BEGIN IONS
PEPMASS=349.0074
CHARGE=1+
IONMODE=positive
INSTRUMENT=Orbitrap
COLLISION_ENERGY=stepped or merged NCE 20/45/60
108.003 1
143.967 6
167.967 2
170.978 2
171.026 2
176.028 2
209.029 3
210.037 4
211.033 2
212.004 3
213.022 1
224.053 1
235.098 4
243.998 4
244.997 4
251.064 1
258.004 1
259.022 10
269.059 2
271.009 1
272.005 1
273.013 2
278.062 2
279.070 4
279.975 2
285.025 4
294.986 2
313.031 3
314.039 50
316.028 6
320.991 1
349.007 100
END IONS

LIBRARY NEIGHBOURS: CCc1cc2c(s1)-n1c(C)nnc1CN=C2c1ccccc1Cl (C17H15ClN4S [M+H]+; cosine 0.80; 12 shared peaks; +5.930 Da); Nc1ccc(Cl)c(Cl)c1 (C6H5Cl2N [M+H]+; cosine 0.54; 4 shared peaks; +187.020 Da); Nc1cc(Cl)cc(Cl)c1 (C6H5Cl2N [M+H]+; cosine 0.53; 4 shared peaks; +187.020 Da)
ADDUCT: [M+H]+
NEUTRAL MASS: 348.0003
FORMULA: C15H10Cl2N4S
FRAGMENTS: 314.039 C15H11ClN4S+, 279.070 C15H11N4S+, 143.967 C5H3ClNS+
GROUPS: benzene ring; thiophene; aryl chloride
SMILES: Cc1nnc2n1-c1sc(Cl)cc1C(c1ccccc1Cl)=NC2
